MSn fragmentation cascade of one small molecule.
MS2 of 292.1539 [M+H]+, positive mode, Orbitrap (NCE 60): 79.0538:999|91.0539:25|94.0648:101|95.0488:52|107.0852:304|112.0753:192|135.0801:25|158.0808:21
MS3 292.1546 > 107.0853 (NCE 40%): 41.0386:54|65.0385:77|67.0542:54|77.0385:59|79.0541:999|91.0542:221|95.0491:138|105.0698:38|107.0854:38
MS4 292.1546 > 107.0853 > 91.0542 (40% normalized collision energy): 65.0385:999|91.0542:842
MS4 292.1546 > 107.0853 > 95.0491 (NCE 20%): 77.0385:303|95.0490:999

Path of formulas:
C16H22NO4+ -(C8H11NO4)-> C8H11+ -(CH4)-> C7H7+
Proposed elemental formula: C16H21NO4
SMILES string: O=C(O)C1CC2OCCC2N1C(=O)C1CC2C=CC1CC2
